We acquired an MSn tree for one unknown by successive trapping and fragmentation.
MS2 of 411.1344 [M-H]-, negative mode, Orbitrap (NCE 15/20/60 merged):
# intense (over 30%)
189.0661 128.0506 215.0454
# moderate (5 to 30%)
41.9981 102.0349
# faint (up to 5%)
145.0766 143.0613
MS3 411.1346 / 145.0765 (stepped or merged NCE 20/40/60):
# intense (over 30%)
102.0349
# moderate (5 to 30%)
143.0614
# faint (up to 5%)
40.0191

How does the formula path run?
C25H19N2O4-, minus C16H10O4 gives C9H9N2-
1. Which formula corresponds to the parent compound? C25H20N2O4
2. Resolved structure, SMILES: N#Cc1ccc(C(CC(=O)O)NC(=O)OCC2c3ccccc3-c3ccccc32)cc1
